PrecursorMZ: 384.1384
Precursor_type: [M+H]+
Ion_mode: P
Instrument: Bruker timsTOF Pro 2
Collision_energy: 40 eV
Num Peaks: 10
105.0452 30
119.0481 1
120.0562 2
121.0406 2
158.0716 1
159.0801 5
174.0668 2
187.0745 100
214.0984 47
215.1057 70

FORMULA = C20H21N3O3S
FRAGMENTS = 214.0984 C12H12N3O+; 105.0452 C6H5N2+
RDBE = 12
SMILES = c1(S(=O)(=O)C2(c3nc(-c4ccncc4)no3)CCCC2)cc(C)ccc1C
